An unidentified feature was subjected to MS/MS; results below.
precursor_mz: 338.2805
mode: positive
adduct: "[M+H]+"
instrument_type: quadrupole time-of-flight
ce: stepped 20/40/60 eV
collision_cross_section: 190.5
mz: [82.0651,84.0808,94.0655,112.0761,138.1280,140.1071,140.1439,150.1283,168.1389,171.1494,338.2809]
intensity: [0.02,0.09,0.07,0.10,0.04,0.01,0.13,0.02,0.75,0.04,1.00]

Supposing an [M+H]+ ion, M works out to 338.2805 - 1.0073 = 337.2732 Da.
Candidates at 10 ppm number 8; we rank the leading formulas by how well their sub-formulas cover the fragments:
C19H35N3O2 +0.9 ppm, 100%
C15H31N9 +8.8 ppm, 29%
C12H32FN9O +5.5 ppm, 20%
C12H35N9S -1.2 ppm, 17%
Top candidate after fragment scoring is C19H35N3O2 at +0.9 ppm with RDBE 4.
Product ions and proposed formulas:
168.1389 C10H18NO+, loss of C9H18N2O
140.1439 C9H18N+, loss of C10H18N2O2
112.0761 C6H10NO+, loss of C13H26N2O
94.0655 C6H8N+, loss of C13H28N2O2
84.0808 C5H10N+, loss of C14H26N2O2; tetrahydropyridinium (piperidine type)
Likely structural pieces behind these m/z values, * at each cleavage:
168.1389 *C(=O)C1CCN(CC(C)C)CC1
140.1439 *C1CCN(CC(C)C)CC1
94.0655 *CN1CCC(*)CC1
The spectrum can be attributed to 2-{4-[1-(2-methylpropyl)piperidine-4-carbonyl]piperazin-1-yl}cyclopentan-1-ol, C19H35N3O2, CC(C)CN1CCC(C(=O)N2CCN(C3CCCC3O)CC2)CC1.
